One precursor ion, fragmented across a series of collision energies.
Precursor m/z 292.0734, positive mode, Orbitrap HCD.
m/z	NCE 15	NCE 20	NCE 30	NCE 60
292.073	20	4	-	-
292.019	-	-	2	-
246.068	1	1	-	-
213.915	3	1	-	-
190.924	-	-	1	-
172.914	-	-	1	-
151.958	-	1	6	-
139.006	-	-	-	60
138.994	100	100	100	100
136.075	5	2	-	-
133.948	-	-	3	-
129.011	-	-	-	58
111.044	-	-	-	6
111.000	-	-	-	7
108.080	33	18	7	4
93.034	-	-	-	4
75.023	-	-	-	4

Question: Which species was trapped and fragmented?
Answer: [M+H]+
Question: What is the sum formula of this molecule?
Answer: C15H14ClNO3
Question: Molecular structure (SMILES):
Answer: Cc1cc(CC(=O)O)n(C)c1C(=O)c1ccc(Cl)cc1
Question: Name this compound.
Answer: zomepirac
